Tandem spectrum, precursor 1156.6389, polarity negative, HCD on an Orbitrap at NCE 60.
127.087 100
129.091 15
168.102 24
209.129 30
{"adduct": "[M+HCOO]-", "neutral_mass": "1111.6417", "formula": "C57H89N7O15", "precursor_ion": "C58H90N7O17-", "class": "Peptidomimetics", "name": "Didemnin B", "smiles": "C(C)(CC)C1NC(=O)C(NC(=O)C(CC(C)C)N(C)C(=O)C2CCCN2C(=O)C(C)O)C(C)OC(=O)C(Cc2ccc(OC)cc2)N(C)C(=O)C2CCCN2C(=O)C(CC(C)C)NC(=O)C(C)C(=O)C(C(C)C)OC(=O)CC1O"}
